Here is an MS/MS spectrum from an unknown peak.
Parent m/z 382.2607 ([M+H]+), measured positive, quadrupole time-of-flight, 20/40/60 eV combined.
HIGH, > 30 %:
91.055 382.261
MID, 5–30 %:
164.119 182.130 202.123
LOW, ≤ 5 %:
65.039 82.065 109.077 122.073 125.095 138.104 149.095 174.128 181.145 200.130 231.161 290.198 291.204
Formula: C22H31N5O
Groups: amide; tertiary amine; benzene ring; piperidine
Smiles: CC(C)c1nnc2n1CC(NC(=O)C1CCN(Cc3ccccc3)CC1)CC2
